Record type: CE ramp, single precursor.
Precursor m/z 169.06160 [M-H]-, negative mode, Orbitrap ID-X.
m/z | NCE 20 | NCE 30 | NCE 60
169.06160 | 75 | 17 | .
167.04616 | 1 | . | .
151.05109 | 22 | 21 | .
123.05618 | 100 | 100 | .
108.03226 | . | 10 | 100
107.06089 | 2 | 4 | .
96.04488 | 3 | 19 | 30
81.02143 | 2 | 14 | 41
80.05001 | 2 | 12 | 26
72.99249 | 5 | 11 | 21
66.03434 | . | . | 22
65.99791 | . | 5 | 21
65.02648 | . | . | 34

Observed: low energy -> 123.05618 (C6H7N2O-) base peak; high energy -> 108.03226 (C5H4N2O-) base peak.
- What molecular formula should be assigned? C7H10N2O3
- Structure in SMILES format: C(=O)(O)C(O)Cc1cnn(C)c1
